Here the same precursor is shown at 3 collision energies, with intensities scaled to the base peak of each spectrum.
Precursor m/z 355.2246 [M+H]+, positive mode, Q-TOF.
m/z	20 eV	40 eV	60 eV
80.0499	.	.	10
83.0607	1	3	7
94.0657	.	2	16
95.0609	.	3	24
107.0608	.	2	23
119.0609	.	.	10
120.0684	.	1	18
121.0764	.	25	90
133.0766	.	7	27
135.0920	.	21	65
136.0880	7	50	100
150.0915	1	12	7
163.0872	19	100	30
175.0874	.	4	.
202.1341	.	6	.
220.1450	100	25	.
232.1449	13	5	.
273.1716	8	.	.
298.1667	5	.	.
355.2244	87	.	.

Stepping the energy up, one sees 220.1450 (C12H18N3O+) lose its lead to 136.0880 (C7H10N3+).
fragments	232.1449 C13H18N3O+, 220.1450 C12H18N3O+, 163.0872 C9H11N2O+, 150.0915 C9H12NO+, 136.0880 C7H10N3+, 135.0920 C8H11N2+, 133.0766 C8H9N2+, 121.0764 C7H9N2+
formula	C19H26N6O
smiles	Cc1cnc(NCC2CCC(=O)N(C3CC3)C2c2nccn2C)nc1C
